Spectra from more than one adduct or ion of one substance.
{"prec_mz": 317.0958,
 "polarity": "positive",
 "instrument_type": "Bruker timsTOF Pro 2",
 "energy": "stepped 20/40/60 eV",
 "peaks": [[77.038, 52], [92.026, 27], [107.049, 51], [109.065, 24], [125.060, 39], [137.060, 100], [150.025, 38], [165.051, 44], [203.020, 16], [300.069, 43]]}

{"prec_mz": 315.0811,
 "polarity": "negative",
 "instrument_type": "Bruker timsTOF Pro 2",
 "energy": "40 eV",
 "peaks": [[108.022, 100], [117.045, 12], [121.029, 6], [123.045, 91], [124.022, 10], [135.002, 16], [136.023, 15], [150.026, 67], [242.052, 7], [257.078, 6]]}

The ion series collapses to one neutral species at 316.0885 from 317.0958 as [M+H]+, 316.0884 from 315.0811 as [M-H]-.
{"formula": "C16H16N2O3S", "fragments": "from the [M-H]- precursor, 150.026 C7H6N2S-, 136.023 C7H6NS-, 135.002 C6H3N2S-, 123.045 C7H7O2-, 108.022 C6H4O2-", "smiles": "CCc1cc(C#N)c(NC(=O)COc2cccc(OC)c2)s1", "name": "N-(3-cyano-5-ethylthiophen-2-yl)-2-(3-methoxyphenoxy)acetamide"}
